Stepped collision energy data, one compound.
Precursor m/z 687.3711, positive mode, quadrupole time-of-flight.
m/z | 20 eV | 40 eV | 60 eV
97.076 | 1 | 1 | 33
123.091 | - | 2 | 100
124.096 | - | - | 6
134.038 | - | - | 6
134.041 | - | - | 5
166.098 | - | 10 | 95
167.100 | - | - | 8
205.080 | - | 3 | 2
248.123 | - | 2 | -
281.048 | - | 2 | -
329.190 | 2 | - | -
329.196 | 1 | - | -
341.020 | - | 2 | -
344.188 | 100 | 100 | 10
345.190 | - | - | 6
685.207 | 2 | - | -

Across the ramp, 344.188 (C18H23FN5O+) is the base peak at the low end and 123.091 (C7H11N2+) at the high end.
What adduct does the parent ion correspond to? [2M+H]+. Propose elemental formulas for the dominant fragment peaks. 344.188 C18H23FN5O+; 166.098 C8H12N3O+; 123.091 C7H11N2+; 97.076 C5H9N2+. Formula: C18H22FN5O. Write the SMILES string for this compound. CCN(Cc1ccc(C#N)cc1F)C(=O)NC(C)c1cnn(C)c1C.
